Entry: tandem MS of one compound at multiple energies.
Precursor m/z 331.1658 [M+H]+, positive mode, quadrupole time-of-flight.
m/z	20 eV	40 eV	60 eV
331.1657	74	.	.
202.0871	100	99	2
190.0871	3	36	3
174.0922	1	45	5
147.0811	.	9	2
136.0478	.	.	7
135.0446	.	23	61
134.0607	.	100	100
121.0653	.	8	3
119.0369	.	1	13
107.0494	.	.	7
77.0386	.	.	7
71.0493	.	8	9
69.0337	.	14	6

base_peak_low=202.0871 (C12H12NO2+); base_peak_high=134.0607 (C8H8NO+)
{"fragments": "202.0871 C12H12NO2+; 190.0871 C11H12NO2+; 174.0922 C11H12NO+; 134.0607 C8H8NO+; 69.0337 C4H5O+", "formula": "C18H22N2O4", "smiles": "COc1ccc(-c2nc(CCNC(=O)CC3CCCO3)co2)cc1"}
